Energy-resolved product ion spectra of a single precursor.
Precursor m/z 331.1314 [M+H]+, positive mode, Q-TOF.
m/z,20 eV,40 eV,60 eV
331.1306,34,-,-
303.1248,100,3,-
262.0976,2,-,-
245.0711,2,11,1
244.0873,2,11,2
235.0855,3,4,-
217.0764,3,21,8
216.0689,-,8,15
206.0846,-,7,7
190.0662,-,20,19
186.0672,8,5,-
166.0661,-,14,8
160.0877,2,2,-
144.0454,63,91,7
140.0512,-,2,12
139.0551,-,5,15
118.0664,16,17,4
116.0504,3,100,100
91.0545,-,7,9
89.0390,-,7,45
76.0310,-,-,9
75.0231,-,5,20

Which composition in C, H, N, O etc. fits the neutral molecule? C18H14N6O. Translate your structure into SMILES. O=C(Nc1cccc(-n2cccn2)c1)c1cccc(-n2ccnn2)c1.
